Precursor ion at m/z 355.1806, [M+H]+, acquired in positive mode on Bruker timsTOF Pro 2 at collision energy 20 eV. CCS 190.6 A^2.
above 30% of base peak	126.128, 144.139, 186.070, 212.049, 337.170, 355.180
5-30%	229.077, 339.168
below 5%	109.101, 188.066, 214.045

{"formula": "C16H26N4O3S", "smiles": "O=C(NCC1(O)CCCCCC1)Nc1nnc(C2CCOCC2)s1", "name": "1-[(1-hydroxycycloheptyl)methyl]-3-[5-(oxan-4-yl)-1,3,4-thiadiazol-2-yl]urea"}
